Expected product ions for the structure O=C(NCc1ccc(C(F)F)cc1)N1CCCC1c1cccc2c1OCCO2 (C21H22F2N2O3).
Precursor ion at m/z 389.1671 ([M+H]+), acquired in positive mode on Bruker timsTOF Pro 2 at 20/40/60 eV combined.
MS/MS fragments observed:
Dominant (30-100%) | 189.0923	206.1186	389.1680 [C21H23F2N2O3+]
Intermediate (5-30%) | 70.0660 [C4H8N+]	115.0552	117.0708	141.0524 [C8H7F2+]	145.0659	149.0608	163.0405	174.0689	232.0972 [C13H14NO3+]	253.1156 [C13H15F2N2O+]
Minor (0-5%) | 91.0552	118.0423	133.0657	158.0784 [C8H10F2N+]
CCS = 189.3
